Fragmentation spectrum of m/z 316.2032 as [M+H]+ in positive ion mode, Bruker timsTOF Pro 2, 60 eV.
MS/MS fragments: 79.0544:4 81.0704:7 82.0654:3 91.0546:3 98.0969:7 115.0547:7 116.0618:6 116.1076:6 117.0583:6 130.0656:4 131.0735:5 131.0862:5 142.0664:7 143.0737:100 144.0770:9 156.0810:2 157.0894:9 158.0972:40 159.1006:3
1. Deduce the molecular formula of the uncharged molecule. C18H25N3O2
2. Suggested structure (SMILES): Cc1ccc2c(CCNC(=O)N3CCC(C)C3CO)c[nH]c2c1
3. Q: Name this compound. 2-(hydroxymethyl)-3-methyl-N-[2-(6-methyl-1H-indol-3-yl)ethyl]pyrrolidine-1-carboxamide
